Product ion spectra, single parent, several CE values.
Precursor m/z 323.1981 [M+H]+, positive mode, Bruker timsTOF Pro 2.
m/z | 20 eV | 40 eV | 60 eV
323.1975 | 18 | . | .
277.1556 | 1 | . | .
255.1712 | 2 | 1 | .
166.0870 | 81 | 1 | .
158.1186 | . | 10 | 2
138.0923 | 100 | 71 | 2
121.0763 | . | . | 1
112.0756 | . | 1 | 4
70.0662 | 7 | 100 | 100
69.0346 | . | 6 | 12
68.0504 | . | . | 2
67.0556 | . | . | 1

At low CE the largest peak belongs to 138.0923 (C8H12NO+); by high CE, 70.0662 (C4H8N+) is largest.
formula	C17H26N2O4
smiles	CCOC(=O)C1CCC(NC(=O)C2CCCN2C(=O)C2CC2)C1
